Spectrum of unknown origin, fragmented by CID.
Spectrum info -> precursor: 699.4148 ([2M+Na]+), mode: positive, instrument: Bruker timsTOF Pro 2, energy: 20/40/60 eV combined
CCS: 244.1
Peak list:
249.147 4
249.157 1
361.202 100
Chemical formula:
C17H27FN4O2
Proposed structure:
CN(CC1CC(F)CN1Cc1cnn(C)c1)C(=O)C1(O)CCCC1
